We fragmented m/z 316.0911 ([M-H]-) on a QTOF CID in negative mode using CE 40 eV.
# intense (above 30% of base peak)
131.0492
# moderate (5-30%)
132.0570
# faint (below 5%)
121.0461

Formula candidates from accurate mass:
C9H13F2N9S (+0.3 ppm), C9H20ClN3O7 (-1.9 ppm), C10H21ClFN3O3S (+2.4 ppm), C16H13F2N3O2 (+2.5 ppm), C12H22Cl2FNO3 (+7.3 ppm); 54 CHNOPSFCl formulas within 10 ppm
MolecularFormula:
C16H13F2N3O2
Ion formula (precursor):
C16H12F2N3O2-
Deduced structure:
O=C(O)c1n[nH]c2ccc(NCc3ccc(C(F)F)cc3)cc12
